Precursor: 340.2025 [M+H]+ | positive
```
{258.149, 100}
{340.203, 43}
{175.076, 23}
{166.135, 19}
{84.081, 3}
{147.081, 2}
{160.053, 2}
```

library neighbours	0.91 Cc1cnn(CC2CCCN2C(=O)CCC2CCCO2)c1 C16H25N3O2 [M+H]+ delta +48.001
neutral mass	339.1947
formula	C20H25N3O2
fragments	258.149 C16H20NO2+; 175.076 C11H11O2+; 166.135 C9H16N3+
smiles	c1cc(C2CC2C(=O)N2CCCC2Cn2cc(C)cn2)ccc1OC
instrument	Bruker timsTOF Pro 2
collision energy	20 eV
ccs	191.8
